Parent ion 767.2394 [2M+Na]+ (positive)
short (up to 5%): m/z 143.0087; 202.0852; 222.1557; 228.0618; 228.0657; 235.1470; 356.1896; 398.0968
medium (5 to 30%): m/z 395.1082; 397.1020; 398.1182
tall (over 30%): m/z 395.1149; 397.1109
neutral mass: 372.1241
formula: C20H21ClN2O3
groups: amide; benzene ring; aryl chloride
smiles: CN(C)C(=O)COc1ccccc1C(=O)NC1CC1c1ccc(Cl)cc1
instrument: Bruker timsTOF Pro 2
collision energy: 60 eV
ccs: 264.5
